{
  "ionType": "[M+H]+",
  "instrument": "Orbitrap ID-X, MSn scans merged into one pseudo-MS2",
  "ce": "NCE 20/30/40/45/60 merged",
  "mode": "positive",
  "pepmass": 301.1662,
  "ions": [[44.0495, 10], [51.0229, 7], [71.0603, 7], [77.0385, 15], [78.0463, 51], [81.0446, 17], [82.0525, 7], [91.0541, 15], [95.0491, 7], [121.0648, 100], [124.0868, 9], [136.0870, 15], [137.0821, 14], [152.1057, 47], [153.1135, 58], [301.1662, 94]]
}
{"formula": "C16H20N4O2", "smiles": "COc1ccc(CC(=O)NCc2ccnc(N(C)C)n2)cc1"}
